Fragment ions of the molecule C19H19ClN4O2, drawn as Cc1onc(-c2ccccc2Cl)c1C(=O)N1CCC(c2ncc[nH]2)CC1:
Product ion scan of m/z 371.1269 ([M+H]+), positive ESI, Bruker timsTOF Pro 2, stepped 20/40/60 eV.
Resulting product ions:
mz: 111.0006, 123.0004, 150.0115, 152.1192, 178.0067, 178.0984, 220.0168, 371.1271
norm. int.: 4, 5, 25, 6, 100, 4, 5, 88
label: C6H4Cl+, -, C8H5ClN+, C8H14N3+, C9H5ClNO+, -, C11H7ClNO2+, C19H20ClN4O2+
CCS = 180.2
